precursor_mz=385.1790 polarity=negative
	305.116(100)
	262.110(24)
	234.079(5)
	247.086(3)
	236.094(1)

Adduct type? [M-H]-
Candidate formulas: C22H22N6O (+2.0 ppm), C22H30N2S2 (+3.2 ppm), C13H28ClFN6O4 (+4.7 ppm), C19H28F2N2O2S (+6.0 ppm); 81 CHNOPSFCl formulas within 10 ppm
Molecular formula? C22H22N6O
Structural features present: amide, aniline nitrogen, benzene ring, pyrazole, pyrimidine, alkyne
Deduced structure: O=C(C#CC1CCC1)NCCC1CN(c2ncnc3[nH]ncc23)c2ccccc21
Substance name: 3-cyclobutyl-N-[2-(1-{1H-pyrazolo[3,4-d]pyrimidin-4-yl}-2,3-dihydro-1H-indol-3-yl)ethyl]prop-2-ynamide
Instrument: Bruker timsTOF Pro 2
Collision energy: 40 eV
Collision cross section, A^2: 192.5
